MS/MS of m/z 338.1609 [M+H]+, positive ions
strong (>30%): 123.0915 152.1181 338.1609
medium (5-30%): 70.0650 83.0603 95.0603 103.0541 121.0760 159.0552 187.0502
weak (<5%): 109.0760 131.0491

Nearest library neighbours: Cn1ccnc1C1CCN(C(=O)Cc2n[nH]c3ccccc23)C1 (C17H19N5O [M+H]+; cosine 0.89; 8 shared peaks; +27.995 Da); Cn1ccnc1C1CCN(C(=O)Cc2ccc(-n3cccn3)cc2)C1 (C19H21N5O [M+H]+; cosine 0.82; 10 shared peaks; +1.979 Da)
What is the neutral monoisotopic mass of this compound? 337.1539
Empirical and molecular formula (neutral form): C18H19N5O2
Identify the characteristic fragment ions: 70.0650 = pyrrolinium (proline/pyrrolidine immonium)
Which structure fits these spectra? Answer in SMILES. Cn1ccnc1C1CCN(C(=O)Cc2n[nH]c(=O)c3ccccc23)C1
MS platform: Orbitrap ID-X, MSn scans merged into one pseudo-MS2
Which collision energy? stepped or merged NCE 15/20/40/60
